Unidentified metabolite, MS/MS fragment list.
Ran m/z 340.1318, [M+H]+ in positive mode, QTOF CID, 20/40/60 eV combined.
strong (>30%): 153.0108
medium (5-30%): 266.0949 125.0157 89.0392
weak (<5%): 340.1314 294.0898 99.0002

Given [M+H]+, one obtains M = 340.1318 - 1.0073 = 339.1245 Da.
59 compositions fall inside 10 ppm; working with C17H22ClNO4 (+2.3 ppm; RDBE 7).
Fragment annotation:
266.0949 C14H17ClNO2+, loss of C3H6O2 (methyl acetate or propionic acid)
153.0108 C8H6ClO+, loss of C9H17NO3
125.0157 C7H6Cl+, loss of C10H17NO4; chlorobenzyl
89.0392 C7H5+, loss of C10H18ClNO4
Each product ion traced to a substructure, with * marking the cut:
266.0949 *C(NC(=O)c1ccc(C)cc1Cl)C1CCOCC1
153.0108 *C(=O)c1ccc(C)cc1Cl
125.0157 *c1ccc(C)cc1Cl
89.0392 *c1ccc(C)cc1*
The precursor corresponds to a C17H22ClNO4 species with structure CCOC(=O)C(NC(=O)c1ccc(C)cc1Cl)C1CCOCC1.
